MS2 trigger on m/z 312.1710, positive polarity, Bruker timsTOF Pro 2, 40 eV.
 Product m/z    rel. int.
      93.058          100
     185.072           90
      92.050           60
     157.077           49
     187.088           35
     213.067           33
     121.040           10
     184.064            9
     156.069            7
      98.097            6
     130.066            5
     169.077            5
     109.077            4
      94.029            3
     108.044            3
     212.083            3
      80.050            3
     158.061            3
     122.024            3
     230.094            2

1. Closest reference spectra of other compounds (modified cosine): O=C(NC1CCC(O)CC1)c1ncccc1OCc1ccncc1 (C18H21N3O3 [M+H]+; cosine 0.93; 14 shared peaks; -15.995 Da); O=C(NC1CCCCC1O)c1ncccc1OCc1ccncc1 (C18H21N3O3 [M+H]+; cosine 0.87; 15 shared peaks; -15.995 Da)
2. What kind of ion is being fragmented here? [M+H]+
3. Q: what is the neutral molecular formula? C18H21N3O2
4. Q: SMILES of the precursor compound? O=C(NC1CCCCC1)c1ncccc1OCc1ccncc1
